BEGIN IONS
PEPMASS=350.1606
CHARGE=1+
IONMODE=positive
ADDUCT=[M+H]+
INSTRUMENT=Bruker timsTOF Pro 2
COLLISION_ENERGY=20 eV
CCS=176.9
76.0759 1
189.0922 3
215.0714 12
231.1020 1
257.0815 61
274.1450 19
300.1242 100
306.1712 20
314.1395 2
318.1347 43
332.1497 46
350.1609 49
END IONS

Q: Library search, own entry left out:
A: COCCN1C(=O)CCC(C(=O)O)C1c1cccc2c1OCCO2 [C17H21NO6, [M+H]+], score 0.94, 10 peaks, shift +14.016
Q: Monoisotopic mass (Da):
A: 349.1525
Q: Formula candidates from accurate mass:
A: C16H23ClF3N3 (+0.2 ppm), C18H23NO6 (+2.3 ppm), C14H25ClFN5S (+8.6 ppm), C16H22F3NO4 (+9.3 ppm); 53 CHNOPSFCl formulas within 10 ppm
Q: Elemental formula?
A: C18H23NO6
Q: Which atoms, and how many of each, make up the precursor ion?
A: C18H24NO6+
Q: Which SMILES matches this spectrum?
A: C1COc2cccc(C3C(C(=O)O)CCC(=O)N3CCOC)c2OC1
